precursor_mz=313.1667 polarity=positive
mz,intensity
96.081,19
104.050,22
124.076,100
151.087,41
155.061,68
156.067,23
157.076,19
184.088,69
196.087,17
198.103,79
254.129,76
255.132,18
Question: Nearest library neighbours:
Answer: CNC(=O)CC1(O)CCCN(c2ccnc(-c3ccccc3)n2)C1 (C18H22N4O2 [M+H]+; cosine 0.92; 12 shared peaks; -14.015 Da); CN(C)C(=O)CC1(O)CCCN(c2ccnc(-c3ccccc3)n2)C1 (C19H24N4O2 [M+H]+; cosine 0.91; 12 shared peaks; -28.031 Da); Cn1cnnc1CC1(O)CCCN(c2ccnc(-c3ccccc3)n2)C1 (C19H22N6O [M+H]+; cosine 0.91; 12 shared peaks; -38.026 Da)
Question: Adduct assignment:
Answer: [M+H]+
Question: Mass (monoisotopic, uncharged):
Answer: 312.1586
Question: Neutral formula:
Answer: C17H20N4O2
Question: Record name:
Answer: 2-[3-hydroxy-1-(2-phenylpyrimidin-4-yl)piperidin-3-yl]acetamide
Question: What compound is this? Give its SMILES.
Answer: NC(=O)CC1(O)CCCN(c2ccnc(-c3ccccc3)n2)C1
Question: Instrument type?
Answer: Bruker timsTOF Pro 2
Question: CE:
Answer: 60 eV
Question: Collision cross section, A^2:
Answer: 174.7
